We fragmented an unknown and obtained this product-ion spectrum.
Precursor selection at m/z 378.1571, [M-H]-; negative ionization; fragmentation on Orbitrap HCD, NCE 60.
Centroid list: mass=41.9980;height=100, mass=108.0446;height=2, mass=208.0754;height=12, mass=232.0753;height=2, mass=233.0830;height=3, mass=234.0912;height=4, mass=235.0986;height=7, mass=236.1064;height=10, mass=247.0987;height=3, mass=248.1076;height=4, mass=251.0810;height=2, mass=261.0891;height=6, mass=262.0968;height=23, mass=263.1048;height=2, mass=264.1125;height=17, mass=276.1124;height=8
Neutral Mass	379.1644
Fragments	247.0987 C15H11N4-; 235.0986 C14H11N4-; 41.9980 CNO-
Formula	C20H21N5O3
Rdbe	13
Smiles	n12nc(-c3cccc(C)c3)cc1n(CC(=O)NC(=O)NC)c1c(c2=O)CCC1
